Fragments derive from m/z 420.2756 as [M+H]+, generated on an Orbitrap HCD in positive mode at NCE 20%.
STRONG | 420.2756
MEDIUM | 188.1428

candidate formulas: C17H34F5N5O (-0.1 ppm), C25H33N5O (-0.4 ppm), C19H38ClN5O3 (+4.8 ppm); 18 CHNOPSFCl formulas within 5 ppm
formula: C25H33N5O
fragments: 188.1428 C13H18N+
class: Organoheterocyclic compounds > Piperidines > Benzylpiperidines
smiles: CC1CN(CC2CCN(Cc3ccccc3)CC2)C(=O)N(c2cccc(C(=N)N)c2)C1
